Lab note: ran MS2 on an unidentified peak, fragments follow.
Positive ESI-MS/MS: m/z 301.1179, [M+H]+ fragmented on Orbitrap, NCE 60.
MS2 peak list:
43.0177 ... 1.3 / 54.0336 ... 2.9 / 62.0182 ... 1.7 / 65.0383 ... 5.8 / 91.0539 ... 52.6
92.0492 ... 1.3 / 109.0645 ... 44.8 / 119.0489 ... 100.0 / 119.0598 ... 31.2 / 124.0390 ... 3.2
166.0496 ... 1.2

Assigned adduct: [M+H]+. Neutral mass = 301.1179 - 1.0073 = 300.1106 Da.
Against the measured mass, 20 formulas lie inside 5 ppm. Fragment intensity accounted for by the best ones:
C16H16N2O4 -1.3 ppm, 99%
C11H17ClN6O2 +1.6 ppm, 99%
C10H17N6O3P +2.2 ppm, 99%
C9H16N8O2S -3.6 ppm, 100%
C9H13FN8O3 +3.9 ppm, 99%
Tied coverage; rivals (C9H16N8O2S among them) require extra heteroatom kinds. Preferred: C16H16N2O4, -1.3 ppm, RDBE 10.
Candidate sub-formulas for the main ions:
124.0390 C6H6NO2+, loss of C10H11NO2
119.0598 C7H7N2+, loss of C9H10O4
119.0489 C8H7O+, loss of C8H10N2O3
91.0539 C7H7+, loss of C9H10N2O4
65.0383 C5H5+, loss of C11H12N2O4
Assigned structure CC(=NNC(=O)c1cccc(C)c1)c1c(O)cc(C)oc1=O; molecular formula C16H16N2O4.
No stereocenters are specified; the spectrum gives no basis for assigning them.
